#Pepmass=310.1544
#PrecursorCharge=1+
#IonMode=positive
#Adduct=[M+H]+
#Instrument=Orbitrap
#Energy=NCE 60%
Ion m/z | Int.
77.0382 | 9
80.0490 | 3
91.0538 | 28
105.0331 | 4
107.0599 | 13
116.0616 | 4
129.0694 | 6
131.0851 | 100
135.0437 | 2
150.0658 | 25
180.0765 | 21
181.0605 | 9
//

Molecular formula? C18H19N3O2. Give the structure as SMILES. O=C(NC1CCCc2ccccc21)c1cc2c(nn1)CCOC2.
